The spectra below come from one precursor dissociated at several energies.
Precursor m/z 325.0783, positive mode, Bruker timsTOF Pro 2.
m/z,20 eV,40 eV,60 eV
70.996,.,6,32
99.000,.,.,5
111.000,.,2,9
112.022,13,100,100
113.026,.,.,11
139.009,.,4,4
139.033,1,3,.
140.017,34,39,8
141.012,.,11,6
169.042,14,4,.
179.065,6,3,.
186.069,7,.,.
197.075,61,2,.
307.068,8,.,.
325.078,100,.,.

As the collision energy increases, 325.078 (C15H18ClN2O2S+) gives way to 112.022 (C5H6NS+) as the dominant ion.
Adduct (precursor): [M+H]+. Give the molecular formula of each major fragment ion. 197.075 C9H13N2OS+, 169.042 C9H10ClO+, 141.012 C5H5N2OS+, 140.017 C6H6NOS+, 112.022 C5H6NS+. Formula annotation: C15H17ClN2O2S. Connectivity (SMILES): Cc1nc(CC(=O)NCC(C)Oc2ccc(Cl)cc2)cs1.
